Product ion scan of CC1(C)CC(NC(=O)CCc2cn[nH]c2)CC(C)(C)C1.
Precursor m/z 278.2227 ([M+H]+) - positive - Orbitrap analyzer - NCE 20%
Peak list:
Ion m/z	intensity
81.044	3
83.085	4
123.055	6
137.107	9
140.081	33
278.223	100
